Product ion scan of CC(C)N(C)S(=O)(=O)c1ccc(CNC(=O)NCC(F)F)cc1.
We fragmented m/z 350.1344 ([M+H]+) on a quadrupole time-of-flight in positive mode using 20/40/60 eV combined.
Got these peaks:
Product m/z           relative abundance    assignment
-----------------------------------------------------------------
77.0386               112                   C6H5+
79.0543               114                   C6H7+
82.0463               40                    C2H6F2N+
89.0386               163                   C7H5+
91.0544               41                    C7H7+
94.0655               74
106.0657              257                   C7H8N+
107.0484              57
120.0812              842
122.0606              152
213.0839              223                   C10H11F2N2O+
229.0788              218
277.0456              276                   C10H11F2N2O3S+
279.0601              33
308.0883              1000                  C11H16F2N3O3S+
310.0852              74
